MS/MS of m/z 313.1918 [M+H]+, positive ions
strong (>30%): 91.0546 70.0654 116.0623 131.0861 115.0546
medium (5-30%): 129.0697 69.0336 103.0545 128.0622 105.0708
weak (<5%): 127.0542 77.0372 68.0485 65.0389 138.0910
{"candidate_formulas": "C14H27F3N2S (-0.6 ppm), C19H24N2O2 (+2.4 ppm), C9H22F2N8O2 (+3.7 ppm), C15H30ClFO3 (-7.1 ppm); 26 CHNOPSFCl formulas within 10 ppm", "formula": "C19H24N2O2", "fragments": "131.0861 C10H11+, 116.0623 C9H8+, 115.0546 C9H7+, 91.0546 C7H7+, 70.0654 C4H8N+", "smiles": "O=C(NCc1ccc(C2CC2)cc1)C1CCCN1C(=O)C1CC1", "instrument": "Bruker timsTOF Pro 2", "collision_energy": "60 eV", "ccs": "184.0"}
